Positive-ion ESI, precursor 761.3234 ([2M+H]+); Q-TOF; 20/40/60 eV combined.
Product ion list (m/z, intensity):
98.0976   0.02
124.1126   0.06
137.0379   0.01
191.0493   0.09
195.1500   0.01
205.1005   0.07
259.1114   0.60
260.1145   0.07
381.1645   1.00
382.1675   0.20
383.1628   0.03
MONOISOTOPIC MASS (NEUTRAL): 380.1570
Elemental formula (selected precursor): C38H51F2N4O6S2+
Fragment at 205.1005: C8H17N2O2S+
Which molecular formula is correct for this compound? C19H25FN2O3S
Which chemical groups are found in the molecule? amide; sulfonamide; benzene ring; aryl fluoride
Structure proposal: C(=O)(C1CCC1c1ccc(F)cc1)N1CC(S(=O)(=O)NC2CCCC2)C1
